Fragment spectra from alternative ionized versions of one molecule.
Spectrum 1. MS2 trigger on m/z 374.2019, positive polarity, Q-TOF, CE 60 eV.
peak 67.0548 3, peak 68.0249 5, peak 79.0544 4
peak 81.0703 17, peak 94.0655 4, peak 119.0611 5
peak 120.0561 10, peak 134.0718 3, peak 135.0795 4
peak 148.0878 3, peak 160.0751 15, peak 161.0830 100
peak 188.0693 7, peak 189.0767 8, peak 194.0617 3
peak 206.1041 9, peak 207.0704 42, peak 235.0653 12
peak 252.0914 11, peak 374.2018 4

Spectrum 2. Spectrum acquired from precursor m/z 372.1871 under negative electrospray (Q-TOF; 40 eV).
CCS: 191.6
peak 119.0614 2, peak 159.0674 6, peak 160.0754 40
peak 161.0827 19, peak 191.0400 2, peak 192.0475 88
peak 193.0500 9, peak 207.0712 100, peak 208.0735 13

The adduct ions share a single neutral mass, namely 373.1946 from 374.2019 as [M+H]+, 373.1944 from 372.1871 as [M-H]-.
formula: C19H27N5OS
fragments: from the [M-H]- precursor, 207.0712 C9H11N4S-, 161.0827 C8H9N4-, 159.0674 C8H7N4-
smiles: CSc1nc2nc(C)c(CC(=O)NC(C)C3CC4CCC3C4)c(C)n2n1
